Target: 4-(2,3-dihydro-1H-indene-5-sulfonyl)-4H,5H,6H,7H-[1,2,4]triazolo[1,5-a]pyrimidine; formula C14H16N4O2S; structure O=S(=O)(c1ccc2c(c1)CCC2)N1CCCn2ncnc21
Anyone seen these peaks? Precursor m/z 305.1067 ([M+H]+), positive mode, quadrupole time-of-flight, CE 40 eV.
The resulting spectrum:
| m/z | rel. int. | ion |
| --- | --- | --- |
| 70.0405 | 3 | C2H4N3+ |
| 82.0402 | 5 | C3H4N3+ |
| 84.0560 | 4 | C3H6N3+ |
| 96.0561 | 6 | C4H6N3+ |
| 97.0639 | 13 |  |
| 109.0513 | 13 | C4H5N4+ |
| 115.0548 | 3 | C9H7+ |
| 117.0703 | 7 | C9H9+ |
| 123.0671 | 100 | C5H7N4+ |
| 124.0749 | 88 |  |
| 305.1063 | 7 | C14H17N4O2S+ |
CCS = 167.1
